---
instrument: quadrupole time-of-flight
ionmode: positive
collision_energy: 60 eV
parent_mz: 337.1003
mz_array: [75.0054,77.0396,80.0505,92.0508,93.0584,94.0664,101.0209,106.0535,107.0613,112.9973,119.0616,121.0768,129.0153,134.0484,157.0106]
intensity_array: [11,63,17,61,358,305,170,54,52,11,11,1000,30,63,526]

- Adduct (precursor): [M+H]+
- Elemental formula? C16H14F2N2O4
- Annotate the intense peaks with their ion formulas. 157.0106 C7H3F2O2+, 101.0209 C5H3F2+
- rdbe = 10
- Predicted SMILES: O=C(Nc1ccc(N(C)C(=O)OC)cc1)c1c(O)cc(F)cc1F
